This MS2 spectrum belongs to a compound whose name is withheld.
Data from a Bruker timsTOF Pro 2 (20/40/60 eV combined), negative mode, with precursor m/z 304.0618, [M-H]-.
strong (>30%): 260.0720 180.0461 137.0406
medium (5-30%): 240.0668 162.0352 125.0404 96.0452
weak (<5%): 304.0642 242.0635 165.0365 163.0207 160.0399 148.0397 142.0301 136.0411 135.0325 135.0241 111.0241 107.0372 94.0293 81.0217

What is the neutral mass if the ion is [M-H]-? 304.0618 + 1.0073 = 305.0691 Da.
Taking C15H12FNO5 from the 59 candidates at 10 ppm (-2.9 ppm error, RDBE 10).
Going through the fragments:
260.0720 C14H11FNO3-, loss of carbon dioxide (CO2)
240.0668 C14H10NO3-, loss of CHFO2
180.0461 C9H7FNO2-, loss of C6H4O3
137.0406 C8H6FO-, loss of C7H5NO4
96.0452 C5H6NO-, loss of C10H5FO4
Here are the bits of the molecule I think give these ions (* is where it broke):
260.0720 *c1ccc(CNC(=O)C2Cc3cccc(F)c3O2)o1
240.0668 *c1ccc(CNC(=O)C2Cc3cccc(*)c3O2)o1
180.0461 *NC(=O)C1Cc2cccc(F)c2O1
137.0406 *C1Cc2cccc(F)c2O1
Record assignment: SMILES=O=C(O)c1ccc(CNC(=O)C2Cc3cccc(F)c3O2)o1; formula=C15H12FNO5
